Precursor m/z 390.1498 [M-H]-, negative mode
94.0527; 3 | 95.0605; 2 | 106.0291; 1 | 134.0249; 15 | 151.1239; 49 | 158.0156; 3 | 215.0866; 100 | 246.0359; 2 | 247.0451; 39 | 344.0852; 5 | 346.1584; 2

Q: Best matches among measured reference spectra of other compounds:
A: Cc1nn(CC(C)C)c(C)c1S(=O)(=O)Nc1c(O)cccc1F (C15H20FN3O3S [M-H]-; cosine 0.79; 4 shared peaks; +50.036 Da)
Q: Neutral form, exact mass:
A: 391.1566
Q: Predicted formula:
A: C19H25N3O4S
Q: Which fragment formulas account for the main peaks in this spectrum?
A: 344.0852 C17H16N2O4S-; 151.1239 C9H15N2-
Q: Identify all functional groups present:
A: carboxylic acid, aniline nitrogen, sulfonamide, benzene ring, pyrazole
Q: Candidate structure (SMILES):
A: Cc1nn(CC(C)C)c(C)c1S(=O)(=O)N1CCC(C(=O)O)c2ccccc21
Q: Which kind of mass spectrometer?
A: Bruker timsTOF Pro 2
Q: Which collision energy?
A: 20/40/60 eV combined
Q: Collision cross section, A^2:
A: 273.2
